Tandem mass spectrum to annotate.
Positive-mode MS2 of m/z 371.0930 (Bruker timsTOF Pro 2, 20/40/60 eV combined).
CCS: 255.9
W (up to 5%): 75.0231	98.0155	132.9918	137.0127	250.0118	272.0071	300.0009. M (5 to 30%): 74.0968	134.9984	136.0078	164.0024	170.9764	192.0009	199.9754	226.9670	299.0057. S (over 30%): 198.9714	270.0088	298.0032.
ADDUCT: [M+H]+
NEUTRAL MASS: 370.0851
PRECURSOR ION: C17H21Cl2N2O3+
FRAGMENTS: 298.0032 C13H10Cl2NO3+; 270.0088 C12H10Cl2NO2+; 226.9670 C10H5Cl2O2+; 198.9714 C9H5Cl2O+; 136.0078 C8H5Cl+
NEUTRAL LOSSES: C4H11N (diethylamine) to 298.0032
FORMULA: C17H20Cl2N2O3
RDBE: 8
GROUPS: amide, benzene ring, furan, aryl chloride
SMILES: c12ccc(Cl)c(Cl)c1occ2CC(=O)N(C)CC(=O)N(CC)CC
